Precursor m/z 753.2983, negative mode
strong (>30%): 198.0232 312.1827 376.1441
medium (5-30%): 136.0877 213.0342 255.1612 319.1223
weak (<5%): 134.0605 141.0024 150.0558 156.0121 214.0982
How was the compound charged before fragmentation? [2M-H]-
Formula: C17H23N5O3S
Which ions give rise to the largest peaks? 213.0342 C8H9N2O3S-; 198.0232 C8H8NO3S-; 136.0877 C7H10N3-
Structural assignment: CCN1CCN(S(=O)(=O)c2ccc(C(=O)NC)cc2)CC1c1ncc[nH]1
Which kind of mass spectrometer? Bruker timsTOF Pro 2
Energy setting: 60 eV
Collision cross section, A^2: 250.7
